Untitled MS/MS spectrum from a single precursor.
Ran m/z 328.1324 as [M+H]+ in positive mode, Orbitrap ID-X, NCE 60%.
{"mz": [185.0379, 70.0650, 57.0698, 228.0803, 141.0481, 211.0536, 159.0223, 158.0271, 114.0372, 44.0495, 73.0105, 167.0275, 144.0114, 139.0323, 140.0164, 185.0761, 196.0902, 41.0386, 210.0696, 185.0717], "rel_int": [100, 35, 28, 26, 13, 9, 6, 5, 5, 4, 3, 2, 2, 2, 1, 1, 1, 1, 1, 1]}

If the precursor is [M+H]+, then M = 328.1324 - 1.0073 = 327.1251 Da.
Entry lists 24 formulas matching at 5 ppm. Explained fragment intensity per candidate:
C14H21N3O4S -0.5 ppm, 99%
C13H23ClFNO5 +0.7 ppm, 91%
C12H15F2N7O2 -1.2 ppm, 88%
C14H18F5NO2 -2.0 ppm, 42%
C15H14FN7O +2.3 ppm, 42%
The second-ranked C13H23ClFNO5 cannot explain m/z 144.0114, whereas C14H21N3O4S assigns it as C5H6NO2S+.
Preferred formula C14H21N3O4S -- -0.5 ppm, RDBE 6, strongest fragment support.
Taking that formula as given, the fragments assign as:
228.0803 C9H14N3O2S+, loss of a Boc group, as isobutene + CO2 (C5H8O2)
211.0536 C9H11N2O2S+, loss of C5H11NO2
185.0379 C7H9N2O2S+, loss of C7H13NO2
159.0223 C5H7N2O2S+, loss of C9H15NO2
141.0481 C6H9N2S+, loss of C8H13NO4
70.0650 C4H8N+, loss of C10H14N2O4S
57.0698 C4H9+, loss of C10H13N3O4S; butyl cation
These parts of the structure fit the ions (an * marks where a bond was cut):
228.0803 *N1CCN(c2nc(C)c(C(=O)O)s2)CC1
211.0536 *CCN(CC*)c1nc(C)c(C(=O)O)s1
159.0223 *N(*)c1nc(C)c(C(=O)O)s1
57.0698 *C(C)(C)C
The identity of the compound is OC(=O)c1sc(N2CCN(C(=O)OC(C)(C)C)CC2)nc1C, formula C14H21N3O4S.
